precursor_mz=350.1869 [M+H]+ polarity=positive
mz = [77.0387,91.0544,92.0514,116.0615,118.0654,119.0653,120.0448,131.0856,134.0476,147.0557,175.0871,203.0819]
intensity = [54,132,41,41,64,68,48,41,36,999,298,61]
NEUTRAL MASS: 349.1790
CANDIDATE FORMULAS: C21H23N3O2 (+1.7 ppm), C18H27ClF3N (+3.5 ppm), C16H23F4N3O (+5.4 ppm), C14H20FN9O (+6.1 ppm); 41 CHNOPSFCl formulas within 10 ppm
FORMULA: C21H23N3O2
PRECURSOR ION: C21H24N3O2+
FRAGMENTS: 175.0871 C10H11N2O+, 147.0557 C8H7N2O+, 91.0544 C7H7+
SMILES: O=C(c1cccc(N2CCCNC2=O)c1)N1CCc2ccccc2CC1
INSTRUMENT: Bruker timsTOF Pro 2
COLLISION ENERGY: 60 eV
CCS: 182.0
